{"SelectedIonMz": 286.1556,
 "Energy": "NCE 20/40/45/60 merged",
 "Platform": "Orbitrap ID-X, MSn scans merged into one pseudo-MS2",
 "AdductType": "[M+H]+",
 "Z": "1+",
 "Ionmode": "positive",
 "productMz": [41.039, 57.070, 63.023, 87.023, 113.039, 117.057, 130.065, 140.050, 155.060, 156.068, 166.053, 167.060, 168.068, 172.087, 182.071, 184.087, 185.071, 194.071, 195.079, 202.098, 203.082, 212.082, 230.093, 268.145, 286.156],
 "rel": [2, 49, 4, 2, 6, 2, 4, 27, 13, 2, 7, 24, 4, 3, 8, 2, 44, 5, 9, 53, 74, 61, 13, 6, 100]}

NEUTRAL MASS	285.1477
CANDIDATE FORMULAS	C9H19N9S (-0.3 ppm), C13H20FN3O3 (-1.9 ppm), C16H19N3O2 (+2.1 ppm), C13H23ClF3N (+4.2 ppm), C8H23N5O4S (+4.4 ppm); 11 CHNOPSFCl formulas within 5 ppm
FORMULA	C16H19N3O2
PRECURSOR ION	C16H20N3O2+
FRAGMENTS	212.082 C12H10N3O+; 202.098 C11H12N3O+; 57.070 C4H9+
DIAGNOSTIC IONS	57.070 = butyl cation
RDBE	9
SMILES	CC(C)(C)C(=O)Nc1ccc(-c2cc(CO)ccn2)cn1
